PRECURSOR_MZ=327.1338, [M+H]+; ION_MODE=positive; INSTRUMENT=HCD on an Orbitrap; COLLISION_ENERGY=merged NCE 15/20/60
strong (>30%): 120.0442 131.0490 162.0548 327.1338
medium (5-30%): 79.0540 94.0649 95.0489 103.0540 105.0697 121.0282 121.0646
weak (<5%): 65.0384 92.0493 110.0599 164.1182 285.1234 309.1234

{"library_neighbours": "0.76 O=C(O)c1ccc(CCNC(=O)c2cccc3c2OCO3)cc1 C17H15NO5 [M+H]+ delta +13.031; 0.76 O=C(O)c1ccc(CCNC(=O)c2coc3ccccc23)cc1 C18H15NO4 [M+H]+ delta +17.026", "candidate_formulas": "C18H18N2O4 (-0.4 ppm), C9H20FN6O4P (-0.7 ppm), C13H27ClN2OS2 (+3.7 ppm); 28 CHNOPSFCl formulas within 5 ppm", "formula": "C18H18N2O4", "fragments": "162.0548 C9H8NO2+; 131.0490 C9H7O+; 120.0442 C7H6NO+; 105.0697 C8H9+; 103.0540 C8H7+", "smiles": "CC(=O)Nc1ccc(C(=O)NCCc2ccc(C(=O)O)cc2)cc1"}
